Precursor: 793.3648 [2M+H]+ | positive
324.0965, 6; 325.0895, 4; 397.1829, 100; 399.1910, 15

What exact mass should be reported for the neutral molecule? 396.1773. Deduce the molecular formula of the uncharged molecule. C19H23F3N4O2. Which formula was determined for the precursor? C38H47F6N8O4+. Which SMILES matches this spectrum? c1c(C)n(-c2ccccc2C(F)(F)F)nc(C(=O)NCCN(CC)CC)c1=O. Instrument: Bruker timsTOF Pro 2. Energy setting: 40 eV.
